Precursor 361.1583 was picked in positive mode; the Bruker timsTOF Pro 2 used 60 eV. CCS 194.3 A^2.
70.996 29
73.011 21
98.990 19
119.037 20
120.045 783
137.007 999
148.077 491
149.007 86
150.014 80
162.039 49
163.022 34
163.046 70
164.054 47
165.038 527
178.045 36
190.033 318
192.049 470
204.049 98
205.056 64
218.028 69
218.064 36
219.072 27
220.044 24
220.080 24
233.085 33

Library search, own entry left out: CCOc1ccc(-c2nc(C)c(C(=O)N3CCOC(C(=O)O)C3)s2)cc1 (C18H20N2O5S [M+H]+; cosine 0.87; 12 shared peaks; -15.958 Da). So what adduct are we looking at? [M+H]+. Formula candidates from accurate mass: C19H24N2O3S (+0.7 ppm), C11H28N4O5S2 (+2.5 ppm), C13H24ClF3N4O2 (-8.2 ppm); 84 CHNOPSFCl formulas within 10 ppm. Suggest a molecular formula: C19H24N2O3S. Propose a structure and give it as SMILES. CCOc1ccc(-c2nc(C)c(C(=O)N(C)CC(O)C3CC3)s2)cc1.
